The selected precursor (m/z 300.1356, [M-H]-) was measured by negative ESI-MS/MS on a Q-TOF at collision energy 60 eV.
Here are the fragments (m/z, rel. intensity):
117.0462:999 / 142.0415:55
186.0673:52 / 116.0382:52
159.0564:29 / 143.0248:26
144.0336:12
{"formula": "C16H19N3O3", "groups": "amide, alcohol, pyridine", "smiles": "O=C(NC1CC(O)C12CCOCC2)c1c[nH]c2cccnc12"}
